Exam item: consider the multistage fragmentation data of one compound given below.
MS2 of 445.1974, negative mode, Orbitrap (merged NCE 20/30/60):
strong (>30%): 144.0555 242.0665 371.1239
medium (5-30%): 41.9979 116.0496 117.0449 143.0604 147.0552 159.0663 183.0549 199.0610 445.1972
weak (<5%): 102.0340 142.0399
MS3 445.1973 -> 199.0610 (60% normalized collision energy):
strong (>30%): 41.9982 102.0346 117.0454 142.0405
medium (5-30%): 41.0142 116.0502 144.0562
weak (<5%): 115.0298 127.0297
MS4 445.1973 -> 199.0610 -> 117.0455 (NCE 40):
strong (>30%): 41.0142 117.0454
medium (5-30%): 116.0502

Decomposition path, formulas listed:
C24H25N6O3- -(C14H18N2O2)-> C10H7N4O-
{"adduct": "[M-H]-", "formula": "C24H26N6O3", "smiles": "CC(C)(C)OC(=O)NC(Cc1c[nH]c2ccccc12)C(=O)NNc1ncnc2ccccc12"}
